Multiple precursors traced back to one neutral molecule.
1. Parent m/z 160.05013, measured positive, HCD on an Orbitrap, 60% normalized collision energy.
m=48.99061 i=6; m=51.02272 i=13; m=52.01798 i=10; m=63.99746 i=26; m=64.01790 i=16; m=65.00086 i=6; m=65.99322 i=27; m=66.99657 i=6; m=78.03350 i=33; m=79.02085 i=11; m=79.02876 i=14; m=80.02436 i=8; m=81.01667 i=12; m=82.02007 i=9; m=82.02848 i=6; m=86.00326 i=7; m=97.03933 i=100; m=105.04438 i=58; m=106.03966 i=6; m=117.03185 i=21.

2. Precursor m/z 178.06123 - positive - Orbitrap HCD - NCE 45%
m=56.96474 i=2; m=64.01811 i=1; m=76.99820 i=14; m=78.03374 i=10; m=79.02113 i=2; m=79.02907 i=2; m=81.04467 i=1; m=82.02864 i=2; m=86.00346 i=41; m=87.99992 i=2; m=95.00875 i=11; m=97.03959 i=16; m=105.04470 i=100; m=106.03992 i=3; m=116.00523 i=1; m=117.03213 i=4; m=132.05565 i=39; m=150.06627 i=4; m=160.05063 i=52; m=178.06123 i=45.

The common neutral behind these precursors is 177.0534 from 160.05013 as [M+H-H2O]+; 177.0540 from 178.06123 as [M+H]+.
formula	C8H7N3O2
fragments	from the [M+H-H2O]+ precursor, 117.03185 C6H3N3+
smiles	n1c(C)c(C(=O)O)c2ncccn12
name	2-methylpyrazolo[1,5-a]pyrimidine-3-carboxylic acid
